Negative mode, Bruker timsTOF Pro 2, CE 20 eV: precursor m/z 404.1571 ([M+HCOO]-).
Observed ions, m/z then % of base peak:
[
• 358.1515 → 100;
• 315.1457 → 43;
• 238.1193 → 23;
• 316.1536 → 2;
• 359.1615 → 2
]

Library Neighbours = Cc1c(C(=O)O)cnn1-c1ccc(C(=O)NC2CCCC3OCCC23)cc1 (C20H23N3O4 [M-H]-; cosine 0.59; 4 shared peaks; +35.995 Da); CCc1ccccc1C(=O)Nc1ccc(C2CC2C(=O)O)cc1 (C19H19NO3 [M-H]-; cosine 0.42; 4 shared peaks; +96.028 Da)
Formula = C17H21N5O4
Fragments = 358.1515 C17H20N5O4-, 315.1457 C16H19N4O3-
Neutral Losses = CH2O2 (formic acid from the adduct) to 358.1515
Groups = amide, pyridine, pyrrolidine
Smiles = CNC(=O)C12CCOCC1CN(C(=O)Cn1nc3ccccn3c1=O)C2
